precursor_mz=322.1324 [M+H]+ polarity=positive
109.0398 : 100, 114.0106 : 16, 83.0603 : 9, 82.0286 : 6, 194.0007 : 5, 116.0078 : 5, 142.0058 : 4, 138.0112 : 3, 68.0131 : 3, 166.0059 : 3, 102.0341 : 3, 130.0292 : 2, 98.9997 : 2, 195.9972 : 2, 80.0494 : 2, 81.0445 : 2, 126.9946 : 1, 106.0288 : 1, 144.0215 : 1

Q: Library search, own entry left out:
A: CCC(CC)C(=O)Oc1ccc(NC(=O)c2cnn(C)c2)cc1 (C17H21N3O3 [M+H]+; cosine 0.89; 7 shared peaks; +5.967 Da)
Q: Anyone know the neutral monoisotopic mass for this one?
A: 321.1244
Q: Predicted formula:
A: C16H20ClN3O2
Q: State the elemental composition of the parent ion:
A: C16H21ClN3O2+
Q: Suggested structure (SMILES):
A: CCC(CC)n1ncc(C(=O)Nc2c(O)cccc2Cl)c1C
Q: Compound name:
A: N-(2-chloro-6-hydroxyphenyl)-5-methyl-1-(pentan-3-yl)-1H-pyrazole-4-carboxamide
Q: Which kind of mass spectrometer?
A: Bruker timsTOF Pro 2
Q: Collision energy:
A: 60 eV
Q: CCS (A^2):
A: 175.2
